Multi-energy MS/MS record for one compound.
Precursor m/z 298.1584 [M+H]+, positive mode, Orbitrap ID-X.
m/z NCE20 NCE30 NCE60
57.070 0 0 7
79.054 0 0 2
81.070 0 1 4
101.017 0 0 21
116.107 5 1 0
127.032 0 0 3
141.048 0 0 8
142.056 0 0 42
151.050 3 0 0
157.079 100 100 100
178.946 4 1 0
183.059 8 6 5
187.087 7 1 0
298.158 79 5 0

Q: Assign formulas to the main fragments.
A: 157.079 C7H13N2S+, 142.056 C6H10N2S+, 101.017 C3H5N2S+
Q: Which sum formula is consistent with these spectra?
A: C14H23N3O2S
Q: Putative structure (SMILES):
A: CC(C)(C)c1cnc(NC(=O)NC2CC(O)C2(C)C)s1
